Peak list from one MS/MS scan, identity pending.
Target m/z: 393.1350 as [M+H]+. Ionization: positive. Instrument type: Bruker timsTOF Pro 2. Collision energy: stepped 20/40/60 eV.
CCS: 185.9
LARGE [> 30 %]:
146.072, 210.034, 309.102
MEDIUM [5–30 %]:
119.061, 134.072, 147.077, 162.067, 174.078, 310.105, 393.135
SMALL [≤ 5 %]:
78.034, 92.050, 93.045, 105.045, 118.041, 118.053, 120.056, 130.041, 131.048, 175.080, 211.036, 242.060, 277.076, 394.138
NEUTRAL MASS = 392.1267
FORMULA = C16H20N6O4S
GROUPS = methoxy; sulfonamide; pyridine; pyrrolidine; pyrazole
SMILES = C1C(OC)CC(c2nc(C)no2)N1S(=O)(=O)c1cnc2c(c1)c(C)nn2C
